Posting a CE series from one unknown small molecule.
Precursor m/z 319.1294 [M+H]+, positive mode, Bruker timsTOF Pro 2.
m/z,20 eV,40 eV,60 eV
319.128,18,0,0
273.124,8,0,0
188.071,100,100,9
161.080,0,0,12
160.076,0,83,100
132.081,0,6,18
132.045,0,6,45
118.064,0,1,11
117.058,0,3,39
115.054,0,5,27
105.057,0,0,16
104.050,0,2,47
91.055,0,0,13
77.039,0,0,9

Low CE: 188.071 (C11H10NO2+) most intense. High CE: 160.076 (C10H10NO+) most intense.
{"fragments": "188.071 C11H10NO2+, 160.076 C10H10NO+, 132.081 C9H10N+, 132.045 C8H6NO+, 117.058 C8H7N+, 115.054 C9H7+, 104.050 C7H6N+", "formula": "C16H18N2O5", "smiles": "O=C(O)C1CN(C(=O)c2cccc(N3CCCC3=O)c2)CCO1"}
